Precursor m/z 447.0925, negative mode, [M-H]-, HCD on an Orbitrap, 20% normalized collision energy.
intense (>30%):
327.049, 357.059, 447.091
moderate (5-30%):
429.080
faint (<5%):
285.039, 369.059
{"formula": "C21H20O11", "fragments": "429.080 C21H17O10-; 357.059 C18H13O8-; 327.049 C17H11O7-", "groups": "phenol; alcohol; benzene ring", "smiles": "O=c1cc(-c2ccc(O)c(O)c2)oc2c(C3OC(CO)C(O)C(O)C3O)c(O)cc(O)c12", "name": "Orientin"}
